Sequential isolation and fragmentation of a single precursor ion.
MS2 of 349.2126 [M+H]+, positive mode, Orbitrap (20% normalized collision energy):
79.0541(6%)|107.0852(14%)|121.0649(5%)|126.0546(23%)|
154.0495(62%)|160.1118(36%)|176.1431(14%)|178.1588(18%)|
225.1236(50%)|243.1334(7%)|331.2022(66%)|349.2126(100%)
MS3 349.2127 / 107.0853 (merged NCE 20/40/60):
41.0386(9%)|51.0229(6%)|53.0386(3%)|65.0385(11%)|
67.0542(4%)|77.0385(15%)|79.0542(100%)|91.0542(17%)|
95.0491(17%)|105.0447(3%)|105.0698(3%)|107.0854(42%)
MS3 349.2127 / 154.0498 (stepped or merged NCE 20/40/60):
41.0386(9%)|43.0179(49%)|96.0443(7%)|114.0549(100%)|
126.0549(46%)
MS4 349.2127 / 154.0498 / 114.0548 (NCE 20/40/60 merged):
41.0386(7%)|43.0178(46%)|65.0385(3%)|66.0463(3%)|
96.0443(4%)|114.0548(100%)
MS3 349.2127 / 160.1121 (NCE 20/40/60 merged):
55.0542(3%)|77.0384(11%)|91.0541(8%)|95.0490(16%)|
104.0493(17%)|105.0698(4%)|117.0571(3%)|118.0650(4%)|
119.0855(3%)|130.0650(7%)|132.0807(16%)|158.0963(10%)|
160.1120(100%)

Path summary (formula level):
C19H29N2O4+, minus C11H18N2O4 gives C8H11+
C19H29N2O4+, minus C12H21NO gives C7H8NO3+, minus C2O gives C5H8NO2+
C19H29N2O4+, minus C8H15NO4 gives C11H14N+
Question: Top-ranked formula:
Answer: C19H28N2O4
Question: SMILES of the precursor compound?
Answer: Cc1cc(COCC(=O)N2CC(C)(C)OC3(CC4CCC3C4)C2)no1
